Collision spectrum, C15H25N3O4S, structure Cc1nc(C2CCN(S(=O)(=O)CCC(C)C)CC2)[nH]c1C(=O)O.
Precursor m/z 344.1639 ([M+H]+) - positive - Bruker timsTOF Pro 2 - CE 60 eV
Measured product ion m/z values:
135.056 <100> [C7H7N2O+]  82.066 <56> [C5H8N+]  108.069 <51> [C6H8N2+]  163.111 <34>  121.077 <30> [C7H9N2+]  164.082 <29> [C8H10N3O+]  112.023 <28> [C5H6NS+]  190.099 <24> [C10H12N3O+]  109.040 <22> [C5H5N2O+]  109.076 <22> [C6H9N2+]  107.061 <18> [C6H7N2+]  82.053 <16> [C4H6N2+]
Collision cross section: 183.2
